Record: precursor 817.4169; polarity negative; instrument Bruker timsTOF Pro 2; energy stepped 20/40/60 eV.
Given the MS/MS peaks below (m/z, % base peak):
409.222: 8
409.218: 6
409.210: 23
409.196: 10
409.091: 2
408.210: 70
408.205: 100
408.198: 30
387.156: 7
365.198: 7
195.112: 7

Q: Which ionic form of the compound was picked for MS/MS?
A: [2M-H]-
Q: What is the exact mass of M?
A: 409.2114
Q: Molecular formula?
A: C22H27N5O3
Q: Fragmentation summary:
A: 408.205 C22H26N5O3-; 365.198 C21H25N4O2-
Q: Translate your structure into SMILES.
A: Cc1nn(-c2ccccc2)c(C)c1NC(=O)CN1C(=O)NC2(CCCCCC2)C1=O
